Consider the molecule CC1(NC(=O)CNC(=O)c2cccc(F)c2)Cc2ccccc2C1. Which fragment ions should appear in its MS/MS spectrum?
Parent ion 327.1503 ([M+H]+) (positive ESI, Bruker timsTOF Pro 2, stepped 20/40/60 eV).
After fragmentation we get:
91.054 389 C7H7+
95.029 228 C6H4F+
115.055 35 C9H7+
116.062 82 C9H8+
123.024 976 C7H4FO+
129.070 61 C10H9+
131.086 999 C10H11+
148.113 116
152.051 213 C8H7FNO+
180.046 453 C9H7FNO2+
197.073 43 C9H10FN2O2+
